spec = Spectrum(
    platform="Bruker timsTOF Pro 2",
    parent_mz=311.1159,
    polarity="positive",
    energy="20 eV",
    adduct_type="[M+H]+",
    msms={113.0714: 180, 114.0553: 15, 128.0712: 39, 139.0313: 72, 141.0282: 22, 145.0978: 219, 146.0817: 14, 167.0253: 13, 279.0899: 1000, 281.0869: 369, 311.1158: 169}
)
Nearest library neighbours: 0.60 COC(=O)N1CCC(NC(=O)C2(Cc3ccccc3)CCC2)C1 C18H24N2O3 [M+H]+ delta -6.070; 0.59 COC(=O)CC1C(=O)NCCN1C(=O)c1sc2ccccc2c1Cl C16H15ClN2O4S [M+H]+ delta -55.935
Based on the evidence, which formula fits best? C15H19ClN2O3
Which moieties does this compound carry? amide; methoxy; carbamate; benzene ring; pyrrolidine; aryl chloride
Structure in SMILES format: COC(=O)N1CCC(NC(=O)CCc2cccc(Cl)c2)C1
